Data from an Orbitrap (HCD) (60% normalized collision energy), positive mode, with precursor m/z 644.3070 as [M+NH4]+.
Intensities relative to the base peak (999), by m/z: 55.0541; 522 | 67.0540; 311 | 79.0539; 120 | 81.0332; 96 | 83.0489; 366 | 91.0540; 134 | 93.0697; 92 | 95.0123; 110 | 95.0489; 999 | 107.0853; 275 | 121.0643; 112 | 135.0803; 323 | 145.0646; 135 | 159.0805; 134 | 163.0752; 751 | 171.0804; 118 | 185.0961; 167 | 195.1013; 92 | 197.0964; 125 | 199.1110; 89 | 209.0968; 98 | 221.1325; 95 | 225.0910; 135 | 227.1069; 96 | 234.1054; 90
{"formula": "C34H42O11", "smiles": "CC=C(C)C(=O)OC1C2(O)CC3=C4CC(=O)OC(c5ccoc5)C4(C)CCC3C(C)(C2=O)C(C(OC(C)=O)C(=O)OC)C1(C)C"}
